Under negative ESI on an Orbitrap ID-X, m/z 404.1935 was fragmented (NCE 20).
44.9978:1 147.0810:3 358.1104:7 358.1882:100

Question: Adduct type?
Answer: [M+HCOO]-
Question: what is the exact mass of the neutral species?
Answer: 359.1957
Question: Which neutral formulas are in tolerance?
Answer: C18H25N5O3 (-1.2 ppm), C10H27ClFN9O2 (-2.0 ppm), C11H31ClN7O2P (-3.5 ppm), C13H28F3N5OS (-3.8 ppm), C15H26FN5O4 (-4.4 ppm); 21 CHNOPSFCl formulas within 5 ppm
Question: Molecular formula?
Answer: C18H25N5O3
Question: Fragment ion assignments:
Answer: 358.1882 C18H24N5O3-
Question: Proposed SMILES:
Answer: Cc1noc(C2(C)CCN(C(=O)c3n[nH]c4c3CC(C)OC4C)CC2)n1
